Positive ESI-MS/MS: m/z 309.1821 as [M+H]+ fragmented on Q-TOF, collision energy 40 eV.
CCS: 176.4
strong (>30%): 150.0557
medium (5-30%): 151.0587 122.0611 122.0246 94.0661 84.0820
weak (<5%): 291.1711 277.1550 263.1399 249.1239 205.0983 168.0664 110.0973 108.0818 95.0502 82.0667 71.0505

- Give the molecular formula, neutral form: C16H24N2O4
- Structural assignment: COCC1CN(C(=O)c2coc(C3CCC3)n2)CC(C)(C)O1
